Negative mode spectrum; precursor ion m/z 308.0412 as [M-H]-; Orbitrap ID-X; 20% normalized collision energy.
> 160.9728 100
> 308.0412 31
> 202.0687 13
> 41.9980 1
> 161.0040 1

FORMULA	C14H15NO3S2
SMILES	O=C(CS(=O)(=O)c1cccs1)NCCc1ccccc1
